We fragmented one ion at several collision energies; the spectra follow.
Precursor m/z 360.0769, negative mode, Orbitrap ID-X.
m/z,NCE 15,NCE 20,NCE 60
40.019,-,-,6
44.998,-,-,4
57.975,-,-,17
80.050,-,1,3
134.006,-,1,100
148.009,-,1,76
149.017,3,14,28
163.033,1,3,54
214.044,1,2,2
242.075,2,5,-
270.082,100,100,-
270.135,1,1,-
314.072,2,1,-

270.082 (C13H12N5S-) dominates at low energy and 134.006 (C7H4NS-) at high energy.
{"adduct": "[M+HCOO]-", "fragments": "270.082 C13H12N5S-; 163.033 C8H7N2S-; 149.017 C7H5N2S-; 148.009 C7H4N2S-; 134.006 C7H4NS-", "formula": "C14H13N5O2S", "smiles": "O=C(O)c1cn(C2CCN(c3nc4ccccc4s3)C2)nn1"}
